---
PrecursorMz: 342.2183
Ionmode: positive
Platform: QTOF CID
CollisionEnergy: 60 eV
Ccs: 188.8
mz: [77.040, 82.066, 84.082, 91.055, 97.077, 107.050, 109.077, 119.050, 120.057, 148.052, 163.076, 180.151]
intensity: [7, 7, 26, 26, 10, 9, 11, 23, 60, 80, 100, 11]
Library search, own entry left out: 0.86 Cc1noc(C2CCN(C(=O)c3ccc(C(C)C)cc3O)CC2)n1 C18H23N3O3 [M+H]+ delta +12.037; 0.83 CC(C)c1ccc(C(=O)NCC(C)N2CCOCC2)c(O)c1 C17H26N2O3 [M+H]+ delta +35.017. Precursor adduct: [M+H]+. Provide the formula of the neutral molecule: C20H27N3O2. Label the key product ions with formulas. 180.151 C10H18N3+, 163.076 C10H11O2+, 119.050 C8H7O+, 109.077 C6H9N2+, 97.077 C5H9N2+, 91.055 C7H7+, 84.082 C5H10N+, 82.066 C5H8N+. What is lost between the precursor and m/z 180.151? C10H10O2. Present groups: amide, phenol, benzene ring, piperidine, pyrazole. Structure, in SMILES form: CCn1cc(C2CCN(C(=O)c3ccc(C(C)C)cc3O)CC2)cn1. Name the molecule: 2-[4-(1-ethyl-1H-pyrazol-4-yl)piperidine-1-carbonyl]-5-(propan-2-yl)phenol.
